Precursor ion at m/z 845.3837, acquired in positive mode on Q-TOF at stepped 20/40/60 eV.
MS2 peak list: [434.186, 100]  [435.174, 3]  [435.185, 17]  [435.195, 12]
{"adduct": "[2M+Na]+", "formula": "C23H26FN3O3"}
